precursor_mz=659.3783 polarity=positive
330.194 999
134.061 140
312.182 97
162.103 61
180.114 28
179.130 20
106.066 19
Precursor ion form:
[2M+H]+
Which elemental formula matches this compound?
C17H23N5O2
Note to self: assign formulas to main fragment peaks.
330.194 C17H24N5O2+; 312.182 C17H22N5O+; 162.103 C9H12N3+; 134.061 C8H8NO+
Calculate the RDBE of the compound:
9
Elucidated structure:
Cc1ccc(C(=O)NCC2CC(c3nncn3C)CC2O)c(C)n1
MS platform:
Bruker timsTOF Pro 2
Collision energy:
20/40/60 eV combined
CCS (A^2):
247.4
